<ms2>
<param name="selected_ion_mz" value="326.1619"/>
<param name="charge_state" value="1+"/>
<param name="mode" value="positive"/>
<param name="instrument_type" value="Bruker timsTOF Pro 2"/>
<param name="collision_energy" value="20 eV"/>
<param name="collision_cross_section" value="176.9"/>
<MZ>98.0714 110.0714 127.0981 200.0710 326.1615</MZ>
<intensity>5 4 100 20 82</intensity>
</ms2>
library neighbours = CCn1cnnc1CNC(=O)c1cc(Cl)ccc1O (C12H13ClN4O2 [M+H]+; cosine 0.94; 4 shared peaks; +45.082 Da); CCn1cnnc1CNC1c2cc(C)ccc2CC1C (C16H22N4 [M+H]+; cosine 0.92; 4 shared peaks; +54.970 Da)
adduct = [M+H]+
formula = C17H19N5O2
fragments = 200.0710 C12H10NO2+; 127.0981 C5H11N4+; 98.0714 C4H8N3+
smiles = CCn1cnnc1CNC(=O)Cc1nc(-c2ccccc2)oc1C
